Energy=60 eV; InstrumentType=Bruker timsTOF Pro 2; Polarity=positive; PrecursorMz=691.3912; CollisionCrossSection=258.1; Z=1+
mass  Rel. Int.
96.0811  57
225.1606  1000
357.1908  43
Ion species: [2M+Na]+. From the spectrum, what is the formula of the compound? C17H26N4O3. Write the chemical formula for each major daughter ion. 357.1908 C17H26N4NaO3+, 96.0811 C6H10N+. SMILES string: O=C(NC1CCCN(Cc2noc(C3CC3)n2)C1)C1(O)CCCC1. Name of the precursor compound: N-{1-[(5-cyclopropyl-1,2,4-oxadiazol-3-yl)methyl]piperidin-3-yl}-1-hydroxycyclopentane-1-carboxamide.
